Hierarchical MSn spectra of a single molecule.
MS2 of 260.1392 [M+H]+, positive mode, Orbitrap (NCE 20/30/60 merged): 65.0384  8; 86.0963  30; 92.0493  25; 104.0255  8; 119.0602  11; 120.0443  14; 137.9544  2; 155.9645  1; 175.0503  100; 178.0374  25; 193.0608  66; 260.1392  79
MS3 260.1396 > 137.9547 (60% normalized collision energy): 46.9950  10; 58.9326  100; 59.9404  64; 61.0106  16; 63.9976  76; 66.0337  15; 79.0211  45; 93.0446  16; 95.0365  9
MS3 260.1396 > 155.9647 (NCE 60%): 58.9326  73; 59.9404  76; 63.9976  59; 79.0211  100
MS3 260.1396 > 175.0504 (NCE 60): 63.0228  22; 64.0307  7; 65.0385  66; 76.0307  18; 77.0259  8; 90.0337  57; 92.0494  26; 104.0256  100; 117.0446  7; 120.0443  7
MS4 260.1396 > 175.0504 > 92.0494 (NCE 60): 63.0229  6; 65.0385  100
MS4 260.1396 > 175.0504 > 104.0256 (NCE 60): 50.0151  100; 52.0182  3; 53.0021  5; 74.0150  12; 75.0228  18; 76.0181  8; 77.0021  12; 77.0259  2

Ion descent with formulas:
C14H18N3O2+ -(C5H11N)-> C9H7N2O2+ -(C3HNO2)-> C6H6N+
- What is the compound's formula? C14H17N3O2
- Structure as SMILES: COc1cccc2c(C(=O)N3CCCCC3)n[nH]c12
